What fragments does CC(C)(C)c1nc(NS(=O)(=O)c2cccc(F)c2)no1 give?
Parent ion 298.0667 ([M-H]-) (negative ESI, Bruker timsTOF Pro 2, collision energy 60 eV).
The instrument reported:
75.0235:341 95.0298:999 103.9685:21 111.0250:102 135.0371:41 158.9915:71 198.9988:29
CCS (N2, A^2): 166.8
